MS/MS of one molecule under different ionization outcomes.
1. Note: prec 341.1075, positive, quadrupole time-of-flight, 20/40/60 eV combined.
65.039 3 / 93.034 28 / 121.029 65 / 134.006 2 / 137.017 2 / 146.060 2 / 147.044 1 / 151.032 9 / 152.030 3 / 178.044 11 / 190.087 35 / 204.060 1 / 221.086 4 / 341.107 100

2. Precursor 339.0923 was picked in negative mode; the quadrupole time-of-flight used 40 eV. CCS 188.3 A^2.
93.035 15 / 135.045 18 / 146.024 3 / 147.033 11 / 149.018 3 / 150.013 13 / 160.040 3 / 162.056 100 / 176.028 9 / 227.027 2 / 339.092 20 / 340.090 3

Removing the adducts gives 340.1002 from 341.1075 as [M+H]+, 340.0996 from 339.0923 as [M-H]-.
FORMULA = C17H16N4O2S
FRAGMENTS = from the [M-H]- precursor, 176.028 C8H6N3S-; 162.056 C9H8NO2-; 150.013 C6H4N3S-; 135.045 C8H7O2-; 93.035 C6H5O-
SMILES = O=C(c1cccc(O)c1)N1CCN(c2ncnc3ccsc23)CC1
